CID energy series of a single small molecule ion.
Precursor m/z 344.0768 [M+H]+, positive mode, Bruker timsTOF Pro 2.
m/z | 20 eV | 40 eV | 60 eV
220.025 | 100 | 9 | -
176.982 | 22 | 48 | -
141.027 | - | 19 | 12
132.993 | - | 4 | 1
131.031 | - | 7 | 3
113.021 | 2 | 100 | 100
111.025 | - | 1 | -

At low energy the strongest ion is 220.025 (C8H8F2NO2S+), but at high energy 113.021 (C6H3F2+) outgrows it.
Q: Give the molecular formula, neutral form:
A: C15H15F2NO4S
Q: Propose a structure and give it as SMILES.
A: c1ccc(OC)c(OCCNS(=O)(=O)c2cc(F)cc(F)c2)c1
Q: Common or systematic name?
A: 3,5-difluoro-N-[2-(2-methoxyphenoxy)ethyl]benzene-1-sulfonamide
